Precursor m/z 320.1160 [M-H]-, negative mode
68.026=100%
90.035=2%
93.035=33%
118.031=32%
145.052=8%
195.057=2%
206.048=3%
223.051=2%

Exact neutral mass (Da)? 321.1226
Which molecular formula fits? C17H15N5O2
Assign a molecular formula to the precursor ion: C17H14N5O2-
Output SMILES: O=C(NC1CCOc2ccccc21)c1ccnc(-n2cncn2)c1
Which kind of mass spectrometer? Bruker timsTOF Pro 2
Collision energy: 60 eV
CCS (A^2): 178.5
